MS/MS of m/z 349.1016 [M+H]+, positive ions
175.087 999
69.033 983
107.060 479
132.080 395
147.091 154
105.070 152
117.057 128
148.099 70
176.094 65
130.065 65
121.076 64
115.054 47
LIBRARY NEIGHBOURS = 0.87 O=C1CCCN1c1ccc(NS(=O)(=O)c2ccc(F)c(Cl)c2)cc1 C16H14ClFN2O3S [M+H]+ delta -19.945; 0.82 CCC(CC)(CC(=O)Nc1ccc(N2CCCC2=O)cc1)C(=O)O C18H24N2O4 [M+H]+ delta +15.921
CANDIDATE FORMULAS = C17H17FN2O3S (-0.2 ppm), C11H16F4N2O6 (-0.4 ppm), C25H13FO (-2.1 ppm); 56 CHNOPSFCl formulas within 5 ppm
FORMULA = C17H17FN2O3S
FRAGMENTS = 175.087 C10H11N2O+, 147.091 C9H11N2+, 132.080 C9H10N+, 107.060 C6H7N2+, 69.033 C4H5O+
SMILES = Cc1cc(S(=O)(=O)Nc2ccc(N3CCCC3=O)cc2)ccc1F
INSTRUMENT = Orbitrap ID-X
COLLISION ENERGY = NCE 60%
